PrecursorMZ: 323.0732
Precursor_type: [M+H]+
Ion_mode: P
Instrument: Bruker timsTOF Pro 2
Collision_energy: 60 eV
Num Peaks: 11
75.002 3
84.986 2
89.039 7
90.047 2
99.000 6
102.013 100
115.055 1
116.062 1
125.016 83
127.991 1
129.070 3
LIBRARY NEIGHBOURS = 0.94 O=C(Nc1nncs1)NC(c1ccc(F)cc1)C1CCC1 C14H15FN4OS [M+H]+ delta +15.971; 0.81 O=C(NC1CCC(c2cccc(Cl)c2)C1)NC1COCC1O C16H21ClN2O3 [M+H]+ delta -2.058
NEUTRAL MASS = 322.0655
FORMULA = C14H15ClN4OS
FRAGMENTS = 102.013 C2H4N3S+; 89.039 C7H5+
SMILES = O=C(Nc1nncs1)NC(c1ccc(Cl)cc1)C1CCC1
